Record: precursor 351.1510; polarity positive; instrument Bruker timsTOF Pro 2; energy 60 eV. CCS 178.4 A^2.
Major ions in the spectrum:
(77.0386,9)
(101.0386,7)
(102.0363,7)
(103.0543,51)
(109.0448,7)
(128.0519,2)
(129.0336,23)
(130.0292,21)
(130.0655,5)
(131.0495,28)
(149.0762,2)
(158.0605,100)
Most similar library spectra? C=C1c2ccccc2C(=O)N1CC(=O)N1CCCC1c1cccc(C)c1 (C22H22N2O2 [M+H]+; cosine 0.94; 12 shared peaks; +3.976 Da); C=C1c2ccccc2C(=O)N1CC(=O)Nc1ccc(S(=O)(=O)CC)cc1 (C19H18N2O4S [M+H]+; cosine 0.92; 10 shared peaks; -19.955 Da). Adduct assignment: [M+H]+. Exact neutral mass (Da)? 350.1431. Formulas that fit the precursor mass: C8H18F4N8O3 (-0.2 ppm), C12H21F2N6O2P (+1.6 ppm), C21H19FN2O2 (+1.9 ppm), C12H22F4N2O5 (-7.9 ppm); 73 CHNOPSFCl formulas within 10 ppm. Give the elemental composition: C21H19FN2O2. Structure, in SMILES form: C=C1c2ccccc2C(=O)N1CC(=O)N1CCCC1c1cccc(F)c1. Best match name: 2-{2-[2-(3-fluorophenyl)pyrrolidin-1-yl]-2-oxoethyl}-3-methylidene-2,3-dihydro-1H-isoindol-1-one.
